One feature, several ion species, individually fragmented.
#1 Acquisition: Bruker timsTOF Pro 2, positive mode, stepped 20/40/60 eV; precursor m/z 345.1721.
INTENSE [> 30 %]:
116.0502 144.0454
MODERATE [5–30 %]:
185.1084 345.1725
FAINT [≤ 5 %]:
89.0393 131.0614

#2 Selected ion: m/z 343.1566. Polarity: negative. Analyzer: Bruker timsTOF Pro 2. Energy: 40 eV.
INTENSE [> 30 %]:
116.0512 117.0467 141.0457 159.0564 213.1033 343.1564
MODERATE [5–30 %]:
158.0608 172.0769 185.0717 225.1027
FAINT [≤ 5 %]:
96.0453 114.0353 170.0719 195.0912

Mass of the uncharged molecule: 344.1648 from 345.1721 as [M+H]+, 344.1639 from 343.1566 as [M-H]-.
{"formula": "C21H20N4O", "fragments": "from the [M+H]+ precursor, 185.1084 C12H13N2+; 144.0454 C9H6NO+; 116.0502 C8H6N+; 89.0393 C7H5+", "smiles": "N#Cc1ccc(N2CCC(NC(=O)c3cccc4cc[nH]c34)CC2)cc1", "name": "N-[1-(4-cyanophenyl)piperidin-4-yl]-1H-indole-7-carboxamide"}
